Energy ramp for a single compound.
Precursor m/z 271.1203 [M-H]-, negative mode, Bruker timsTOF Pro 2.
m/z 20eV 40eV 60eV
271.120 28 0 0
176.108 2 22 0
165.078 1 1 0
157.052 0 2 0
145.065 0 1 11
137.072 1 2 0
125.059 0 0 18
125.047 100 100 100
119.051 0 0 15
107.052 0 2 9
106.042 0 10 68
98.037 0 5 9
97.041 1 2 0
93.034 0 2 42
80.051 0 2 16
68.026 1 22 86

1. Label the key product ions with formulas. 176.108 C11H14NO-, 145.065 C10H9O-, 125.047 C4H5N4O-, 93.034 C6H5O-, 80.051 C5H6N-, 68.026 C2H2N3-
2. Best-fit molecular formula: C14H16N4O2
3. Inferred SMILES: CC(C1Cc2ccccc2O1)N(C)C(=O)c1c[nH]nn1
